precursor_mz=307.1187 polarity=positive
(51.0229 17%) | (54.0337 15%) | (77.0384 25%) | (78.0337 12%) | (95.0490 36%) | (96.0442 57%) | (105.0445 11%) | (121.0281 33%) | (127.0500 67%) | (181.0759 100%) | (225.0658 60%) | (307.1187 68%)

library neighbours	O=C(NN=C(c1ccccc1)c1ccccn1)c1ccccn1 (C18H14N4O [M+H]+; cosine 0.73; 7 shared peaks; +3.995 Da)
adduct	[M+H]+
candidate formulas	C17H14N4O2 (-0.8 ppm), C9H18N6O4S (+1.3 ppm), C14H23FO2S2 (-3.0 ppm), C16H18O6 (+3.5 ppm), C13H23Cl2F3 (-4.8 ppm); 26 CHNOPSFCl formulas within 5 ppm
formula	C17H14N4O2
fragments	225.0658 C13H9N2O2+; 181.0759 C12H9N2+; 105.0445 C6H5N2+; 78.0337 C5H4N+; 77.0384 C6H5+
diagnostic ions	77.0384 = phenyl
name	N-{4-[(1-methyl-1H-imidazol-2-yl)carbonyl]phenyl}pyridine-2-carboxamide
smiles	Cn1ccnc1C(=O)c1ccc(NC(=O)c2ccccn2)cc1
instrument	Orbitrap ID-X, MSn scans merged into one pseudo-MS2
collision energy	NCE 20/30/40/60 merged
